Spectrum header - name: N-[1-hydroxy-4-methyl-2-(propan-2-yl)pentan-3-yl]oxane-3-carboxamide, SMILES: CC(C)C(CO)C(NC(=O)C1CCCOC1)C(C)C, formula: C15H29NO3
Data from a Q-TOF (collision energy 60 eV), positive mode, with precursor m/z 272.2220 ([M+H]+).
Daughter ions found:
Dominant [> 30 %]: [72.082 [C4H10N+],83.086 [C6H11+],85.066 [C5H9O+]]
Intermediate [5–30 %]: [67.055 [C5H7+],69.071 [C5H9+],84.082 [C5H10N+],100.114 [C6H14N+],113.061 [C6H9O2+],142.160 [C9H20N+]]
Minor [≤ 5 %]: [80.052 [C5H6N+],86.098 [C5H12N+],110.109 [C8H14+]]
